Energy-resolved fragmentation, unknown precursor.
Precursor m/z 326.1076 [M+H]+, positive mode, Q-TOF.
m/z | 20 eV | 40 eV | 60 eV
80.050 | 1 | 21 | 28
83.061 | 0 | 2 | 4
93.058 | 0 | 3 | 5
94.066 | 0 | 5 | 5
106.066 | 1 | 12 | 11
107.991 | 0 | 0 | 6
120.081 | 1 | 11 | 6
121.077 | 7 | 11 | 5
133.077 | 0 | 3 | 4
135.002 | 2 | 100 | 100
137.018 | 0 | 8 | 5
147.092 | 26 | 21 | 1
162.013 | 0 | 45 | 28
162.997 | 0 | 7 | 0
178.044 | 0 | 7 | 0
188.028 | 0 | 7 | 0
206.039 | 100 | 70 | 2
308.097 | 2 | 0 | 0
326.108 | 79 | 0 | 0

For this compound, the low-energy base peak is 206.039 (C9H8N3OS+) and the high-energy base peak is 135.002 (C6H3N2S+).
{"fragments": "206.039 C9H8N3OS+; 162.013 C7H4N3S+; 147.092 C9H11N2+; 135.002 C6H3N2S+; 121.077 C7H9N2+; 120.081 C8H10N+; 106.066 C7H8N+; 80.050 C5H6N+", "formula": "C16H15N5OS", "name": "3-(pyridin-4-yl)-1-{thieno[3,2-d]pyrimidine-4-carbonyl}piperazine", "smiles": "O=C(c1ncnc2ccsc12)N1CCNC(c2ccncc2)C1"}
